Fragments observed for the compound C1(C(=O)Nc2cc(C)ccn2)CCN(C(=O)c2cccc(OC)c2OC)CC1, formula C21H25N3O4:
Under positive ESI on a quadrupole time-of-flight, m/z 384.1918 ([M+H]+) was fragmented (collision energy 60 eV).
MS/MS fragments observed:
mz,intensity,formula
77.039,273,C6H5+
79.054,44,C6H7+
92.026,45,
94.041,41,
109.066,42,C7H9O+
109.076,31,C6H9N2+
120.021,37,
121.029,343,C7H5O2+
122.037,999,
149.024,32,C8H5O3+
150.032,237,
165.055,667,C9H9O3+
